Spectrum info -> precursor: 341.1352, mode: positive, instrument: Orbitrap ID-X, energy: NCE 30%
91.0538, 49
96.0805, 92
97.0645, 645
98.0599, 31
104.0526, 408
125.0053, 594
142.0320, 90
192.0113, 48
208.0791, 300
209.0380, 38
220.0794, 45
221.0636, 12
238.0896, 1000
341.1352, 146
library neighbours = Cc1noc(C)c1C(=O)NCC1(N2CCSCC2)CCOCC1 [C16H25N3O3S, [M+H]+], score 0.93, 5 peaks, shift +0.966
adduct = [M+H]+
candidate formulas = C16H24N2O2S2 (0.0 ppm), C14H18F2N6S (-0.7 ppm), C15H26ClFO3S (+1.2 ppm), C14H25ClO7 (-2.8 ppm), C14H29O3PS2 (-4.9 ppm); 35 CHNOPSFCl formulas within 5 ppm
formula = C16H24N2O2S2
rdbe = 6
smiles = Cc1csc(C(=O)NCC2(N3CCSCC3)CCOCC2)c1
